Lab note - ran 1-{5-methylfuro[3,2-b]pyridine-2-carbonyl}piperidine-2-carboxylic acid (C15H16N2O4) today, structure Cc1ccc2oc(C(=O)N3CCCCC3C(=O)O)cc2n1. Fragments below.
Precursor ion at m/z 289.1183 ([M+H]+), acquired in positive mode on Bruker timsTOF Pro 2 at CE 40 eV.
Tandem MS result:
162.0556:100[C9H8NO2+] 134.0608:98[C8H8NO+] 178.0508:27 245.1299:17[C14H17N2O2+] 84.0819:14[C5H10N+] 106.0661:14[C7H8N+] 160.0398:7[C9H6NO2+] 261.1233:6[C14H17N2O3+]
Collision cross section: 171.3
